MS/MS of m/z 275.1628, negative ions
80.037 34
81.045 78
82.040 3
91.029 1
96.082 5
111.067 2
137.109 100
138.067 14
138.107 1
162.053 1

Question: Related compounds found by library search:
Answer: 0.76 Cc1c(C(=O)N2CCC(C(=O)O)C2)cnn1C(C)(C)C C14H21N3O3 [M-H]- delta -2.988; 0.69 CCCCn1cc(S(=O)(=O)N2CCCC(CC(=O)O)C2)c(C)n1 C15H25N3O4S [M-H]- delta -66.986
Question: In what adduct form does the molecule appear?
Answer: [M-H]-
Question: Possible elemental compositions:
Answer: C13H20N6O (+0.8 ppm), C12H25ClN4O (-5.8 ppm), C15H29ClS (+8.1 ppm), C17H24O3 (-8.9 ppm); 12 CHNOPSFCl formulas within 10 ppm
Question: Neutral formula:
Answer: C13H20N6O
Question: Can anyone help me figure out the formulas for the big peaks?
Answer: 137.109 C8H13N2-, 81.045 C4H5N2-, 80.037 C4H4N2-
Question: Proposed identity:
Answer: 1-tert-butyl-N,3-dimethyl-N-[(4H-1,2,4-triazol-3-yl)methyl]-1H-pyrazole-4-carboxamide
Question: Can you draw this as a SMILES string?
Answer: Cc1nn(C(C)(C)C)cc1C(=O)N(C)Cc1nnc[nH]1
Question: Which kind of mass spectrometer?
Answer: Bruker timsTOF Pro 2
Question: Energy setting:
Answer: 60 eV
Question: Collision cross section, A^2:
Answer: 183.9
